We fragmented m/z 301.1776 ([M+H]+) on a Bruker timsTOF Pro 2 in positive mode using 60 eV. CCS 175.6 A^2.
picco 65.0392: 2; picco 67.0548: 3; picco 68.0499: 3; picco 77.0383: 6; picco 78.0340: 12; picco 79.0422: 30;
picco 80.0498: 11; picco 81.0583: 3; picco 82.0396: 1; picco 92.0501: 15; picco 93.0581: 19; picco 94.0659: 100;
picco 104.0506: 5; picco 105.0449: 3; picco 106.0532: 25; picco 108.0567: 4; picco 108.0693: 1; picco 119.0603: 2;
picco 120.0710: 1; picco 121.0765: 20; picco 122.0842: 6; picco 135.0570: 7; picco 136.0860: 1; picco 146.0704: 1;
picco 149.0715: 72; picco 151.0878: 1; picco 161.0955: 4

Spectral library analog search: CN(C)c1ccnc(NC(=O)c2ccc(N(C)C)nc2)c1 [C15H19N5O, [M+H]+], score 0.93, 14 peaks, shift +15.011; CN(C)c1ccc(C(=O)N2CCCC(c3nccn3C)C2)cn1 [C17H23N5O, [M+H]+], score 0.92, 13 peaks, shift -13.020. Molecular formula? C15H20N6O. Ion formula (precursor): C15H21N6O+. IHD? 9. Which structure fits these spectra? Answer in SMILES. CN(C)c1ccc(C(=O)N2CCCCC2c2nc[nH]n2)cn1.
